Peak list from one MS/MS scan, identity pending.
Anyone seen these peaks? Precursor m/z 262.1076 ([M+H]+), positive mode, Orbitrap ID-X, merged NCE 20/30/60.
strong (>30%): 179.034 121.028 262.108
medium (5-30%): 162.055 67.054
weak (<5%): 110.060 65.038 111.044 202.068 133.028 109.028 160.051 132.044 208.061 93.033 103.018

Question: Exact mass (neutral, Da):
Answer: 261.1001
Question: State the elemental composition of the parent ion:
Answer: C14H16NO4+
Question: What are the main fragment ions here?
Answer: 179.034 C9H7O4+, 162.055 C9H8NO2+, 121.028 C7H5O2+, 110.060 C6H8NO+, 67.054 C5H7+
Question: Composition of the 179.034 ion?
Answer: C9H7O4+
Question: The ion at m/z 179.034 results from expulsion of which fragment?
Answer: C5H9N
Question: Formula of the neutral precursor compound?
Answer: C14H15NO4
Question: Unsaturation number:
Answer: 8
Question: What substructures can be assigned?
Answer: carboxylic acid, amide, benzene ring
Question: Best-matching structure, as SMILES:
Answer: O=C(O)COc1ccc(C(=O)N2CC=CCC2)cc1
